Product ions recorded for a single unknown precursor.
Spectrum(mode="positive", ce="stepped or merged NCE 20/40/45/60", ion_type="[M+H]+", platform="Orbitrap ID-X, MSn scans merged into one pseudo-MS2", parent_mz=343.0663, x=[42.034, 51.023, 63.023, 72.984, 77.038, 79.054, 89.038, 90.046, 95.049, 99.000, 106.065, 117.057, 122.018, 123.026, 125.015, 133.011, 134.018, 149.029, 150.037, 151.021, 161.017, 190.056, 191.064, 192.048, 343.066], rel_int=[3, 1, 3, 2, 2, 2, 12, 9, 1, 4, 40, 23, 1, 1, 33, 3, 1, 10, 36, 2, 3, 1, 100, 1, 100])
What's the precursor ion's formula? C18H16ClN2OS+
What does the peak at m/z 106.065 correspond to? C7H8N+
What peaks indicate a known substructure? 125.015 = chlorobenzyl
Suggest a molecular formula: C18H15ClN2OS
How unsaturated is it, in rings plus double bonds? 12
Identify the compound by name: 2-(4-chlorophenyl)-N-[3-(2-methyl-1,3-thiazol-4-yl)phenyl]acetamide
Translate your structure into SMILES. Cc1nc(-c2cccc(NC(=O)Cc3ccc(Cl)cc3)c2)cs1
